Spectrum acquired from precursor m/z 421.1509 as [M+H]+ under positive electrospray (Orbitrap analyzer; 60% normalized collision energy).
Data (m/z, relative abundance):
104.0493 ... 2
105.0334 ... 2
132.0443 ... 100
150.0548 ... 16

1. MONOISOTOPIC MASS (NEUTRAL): 420.1434
2. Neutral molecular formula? C22H20N4O5
3. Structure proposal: COc1ccc(OC)c(-c2noc(Cn3c(=O)n(C4CC4)c(=O)c4ccccc43)n2)c1
